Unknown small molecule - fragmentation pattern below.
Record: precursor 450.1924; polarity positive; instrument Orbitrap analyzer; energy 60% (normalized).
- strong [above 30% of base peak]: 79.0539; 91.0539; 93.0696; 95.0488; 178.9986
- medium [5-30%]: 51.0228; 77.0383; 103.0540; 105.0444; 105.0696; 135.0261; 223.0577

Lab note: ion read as [M+H]+, so M = 450.1924 - 1.0073 = 449.1851 Da.
Mass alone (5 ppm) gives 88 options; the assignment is C27H31NOS2, error +0.9 ppm, RDBE 13.
Observed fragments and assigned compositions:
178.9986 C9H7S2+, loss of C18H25NO
105.0696 C8H9+, loss of C19H23NOS2
95.0488 C6H7O+, loss of C21H25NS2
93.0696 C7H9+, loss of C20H23NOS2
91.0539 C7H7+, loss of C20H25NOS2; benzyl/tropylium
79.0539 C6H7+, loss of C21H25NOS2
77.0383 C6H5+, loss of C21H27NOS2; phenyl
What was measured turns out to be c1cscc1-c1csc(COc2cccc(CN(CC)CC=CC#CC(C)(C)C)c2)c1, i.e. C27H31NOS2.
